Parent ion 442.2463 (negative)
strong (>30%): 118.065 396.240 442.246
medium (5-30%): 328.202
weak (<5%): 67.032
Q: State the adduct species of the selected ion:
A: [M+HCOO]-
Q: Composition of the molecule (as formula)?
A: C22H31N5O2
Q: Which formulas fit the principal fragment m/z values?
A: 396.240 C22H30N5O2-; 328.202 C19H26N3O2-; 118.065 C8H8N-; 67.032 C3H3N2-
Q: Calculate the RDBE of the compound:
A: 10
Q: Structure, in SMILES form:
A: O=C(NCc1ccc(Cn2cccn2)cc1)NC1CCN(CC2CCOC2)CC1
Q: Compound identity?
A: 1-{1-[(oxolan-3-yl)methyl]piperidin-4-yl}-3-({4-[(1H-pyrazol-1-yl)methyl]phenyl}methyl)urea
Q: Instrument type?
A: Bruker timsTOF Pro 2
Q: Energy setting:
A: stepped 20/40/60 eV
Q: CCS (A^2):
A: 222.7
